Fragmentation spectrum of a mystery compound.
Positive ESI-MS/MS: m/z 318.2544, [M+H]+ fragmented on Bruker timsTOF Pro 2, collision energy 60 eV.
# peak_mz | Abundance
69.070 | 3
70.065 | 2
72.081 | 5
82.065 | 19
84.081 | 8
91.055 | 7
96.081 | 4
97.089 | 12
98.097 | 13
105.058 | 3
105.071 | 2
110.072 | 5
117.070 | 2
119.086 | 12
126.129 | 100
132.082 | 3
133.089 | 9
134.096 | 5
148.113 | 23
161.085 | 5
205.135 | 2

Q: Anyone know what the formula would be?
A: C19H31N3O
Q: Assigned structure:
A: CCN1CCC(CNc2ccc(C(=O)N(CC)CC)cc2)CC1
Q: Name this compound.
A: N,N-diethyl-4-{[(1-ethylpiperidin-4-yl)methyl]amino}benzamide
